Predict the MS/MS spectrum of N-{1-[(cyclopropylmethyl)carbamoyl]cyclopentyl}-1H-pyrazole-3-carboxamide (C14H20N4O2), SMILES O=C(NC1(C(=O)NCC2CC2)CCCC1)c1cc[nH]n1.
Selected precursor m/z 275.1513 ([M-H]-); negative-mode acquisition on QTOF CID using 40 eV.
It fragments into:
67.031	8 C3H3N2-
80.050	3 C5H6N-
82.067	7 C5H8N-
92.026	45 C4H2N3-
110.036	15 C4H4N3O-
110.062	8 C6H8NO-
128.071	97
152.058	5 C7H8N2O2-
164.108	44 C10H14NO-
174.054	2
176.083	9 C9H10N3O-
178.074	30 C9H10N2O2-
181.135	33 C10H17N2O-
189.104	3 C11H13N2O-
203.094	12 C10H11N4O-
207.114	100 C11H15N2O2-
239.130	2
257.142	41 C14H17N4O-
275.151	3 C14H19N4O2-
